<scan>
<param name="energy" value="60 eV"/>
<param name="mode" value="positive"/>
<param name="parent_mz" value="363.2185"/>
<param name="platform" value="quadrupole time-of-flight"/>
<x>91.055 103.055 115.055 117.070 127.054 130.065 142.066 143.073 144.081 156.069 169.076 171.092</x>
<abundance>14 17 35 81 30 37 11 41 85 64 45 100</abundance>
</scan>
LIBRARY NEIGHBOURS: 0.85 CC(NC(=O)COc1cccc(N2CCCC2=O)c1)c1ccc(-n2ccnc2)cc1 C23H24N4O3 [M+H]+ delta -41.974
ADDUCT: [M+H]+
CANDIDATE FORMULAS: C22H26N4O (+1.6 ppm), C22H34S2 (+2.8 ppm), C12H27FN10S (-3.5 ppm); 37 CHNOPSFCl formulas within 10 ppm
FORMULA: C22H26N4O
FRAGMENTS: 171.092 C11H11N2+, 169.076 C11H9N2+, 156.069 C10H8N2+, 144.081 C10H10N+, 143.073 C10H9N+, 130.065 C9H8N+, 117.070 C9H9+, 115.055 C9H7+
RDBE: 12
SMILES: CC(NCc1cccc(N2CCOCC2)c1)c1ccc(-n2ccnc2)cc1
